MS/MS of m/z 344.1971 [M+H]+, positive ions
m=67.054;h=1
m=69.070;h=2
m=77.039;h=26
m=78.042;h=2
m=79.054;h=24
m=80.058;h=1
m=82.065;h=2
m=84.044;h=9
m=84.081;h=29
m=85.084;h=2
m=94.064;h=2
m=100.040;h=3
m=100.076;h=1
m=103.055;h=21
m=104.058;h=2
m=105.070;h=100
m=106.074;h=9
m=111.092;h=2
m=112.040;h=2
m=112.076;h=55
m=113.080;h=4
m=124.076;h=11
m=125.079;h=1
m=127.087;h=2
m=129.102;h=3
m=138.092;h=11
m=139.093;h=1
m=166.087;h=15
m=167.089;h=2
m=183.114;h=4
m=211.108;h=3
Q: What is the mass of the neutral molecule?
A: 343.1896
Q: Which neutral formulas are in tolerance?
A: C19H25N3O3 (+0.7 ppm), C16H29ClF3NO (+2.5 ppm), C16H32ClF2NS (-4.0 ppm), C17H30NO4P (-4.1 ppm); 39 CHNOPSFCl formulas within 10 ppm
Q: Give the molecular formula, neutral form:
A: C19H25N3O3
Q: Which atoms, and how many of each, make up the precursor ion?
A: C19H26N3O3+
Q: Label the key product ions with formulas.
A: 166.087 C9H12NO2+, 124.076 C7H10NO+, 112.076 C6H10NO+, 105.070 C8H9+, 103.055 C8H7+, 84.081 C5H10N+, 79.054 C6H7+, 77.039 C6H5+
Q: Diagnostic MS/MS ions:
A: 84.081 = tetrahydropyridinium (piperidine type), 77.039 = phenyl
Q: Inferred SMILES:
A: CC(c1ccccc1)N1CC(C(=O)N2CCCC(C(N)=O)C2)CC1=O
Q: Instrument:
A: Bruker timsTOF Pro 2
Q: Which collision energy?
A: 60 eV
Q: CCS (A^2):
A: 179.9
